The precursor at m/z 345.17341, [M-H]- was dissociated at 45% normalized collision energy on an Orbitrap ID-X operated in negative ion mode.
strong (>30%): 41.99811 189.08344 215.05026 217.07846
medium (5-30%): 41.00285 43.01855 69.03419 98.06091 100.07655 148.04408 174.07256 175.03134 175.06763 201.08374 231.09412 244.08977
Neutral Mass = 346.1805
Precursor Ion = C18H22FN4O2-
Fragments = 217.07846 C12H10FN2O-, 189.08344 C11H10FN2-, 41.99811 CNO-
Formula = C18H23FN4O2
Groups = alcohol, urea, benzene ring, piperidine, pyrazole, aryl fluoride
Smiles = CCCc1c(NC(=O)N2CCC(O)CC2)cnn1-c1cccc(F)c1
